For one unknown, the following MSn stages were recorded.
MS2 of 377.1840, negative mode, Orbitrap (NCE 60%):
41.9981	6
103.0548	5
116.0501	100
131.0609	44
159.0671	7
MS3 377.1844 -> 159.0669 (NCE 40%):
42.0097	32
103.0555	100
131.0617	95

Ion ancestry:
C19H21N8O- -(C11H14N4O)-> C8H7N4-
1. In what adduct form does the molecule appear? [M-H]-
2. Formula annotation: C19H22N8O
3. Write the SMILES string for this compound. Cc1ccc(-c2nnn(CC(=O)NC3CCCN(c4cccnn4)C3)n2)cc1
